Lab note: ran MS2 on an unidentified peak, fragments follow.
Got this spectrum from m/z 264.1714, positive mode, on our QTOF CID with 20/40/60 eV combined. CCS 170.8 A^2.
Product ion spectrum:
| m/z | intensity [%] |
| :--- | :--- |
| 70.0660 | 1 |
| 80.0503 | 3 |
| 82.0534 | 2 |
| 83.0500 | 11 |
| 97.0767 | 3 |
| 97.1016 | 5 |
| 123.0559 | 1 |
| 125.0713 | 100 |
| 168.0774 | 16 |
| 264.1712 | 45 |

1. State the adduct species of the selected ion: [M+H]+
2. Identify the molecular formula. C14H21N3O2
3. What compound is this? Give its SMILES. CC1(CNC(=O)c2nnc(C3(C)CC3)o2)CCCC1
4. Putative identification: N-[(1-methylcyclopentyl)methyl]-5-(1-methylcyclopropyl)-1,3,4-oxadiazole-2-carboxamide
